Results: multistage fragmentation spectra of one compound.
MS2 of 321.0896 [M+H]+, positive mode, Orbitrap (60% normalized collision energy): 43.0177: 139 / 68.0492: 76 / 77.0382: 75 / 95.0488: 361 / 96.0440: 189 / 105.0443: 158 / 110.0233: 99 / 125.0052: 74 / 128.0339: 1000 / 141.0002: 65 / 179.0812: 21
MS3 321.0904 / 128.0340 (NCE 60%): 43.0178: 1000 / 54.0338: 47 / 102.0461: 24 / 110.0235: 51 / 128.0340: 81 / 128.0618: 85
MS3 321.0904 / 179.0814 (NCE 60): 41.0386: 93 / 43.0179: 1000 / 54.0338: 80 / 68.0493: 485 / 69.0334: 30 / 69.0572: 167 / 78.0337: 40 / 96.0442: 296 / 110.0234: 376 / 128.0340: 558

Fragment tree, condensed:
C15H17N2O4S+, minus C6H6O2S gives C9H11N2O2+
{"formula": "C15H16N2O4S", "smiles": "Cc1cc(C(=O)N2CCC(S(=O)(=O)c3ccccc3)C2)no1"}
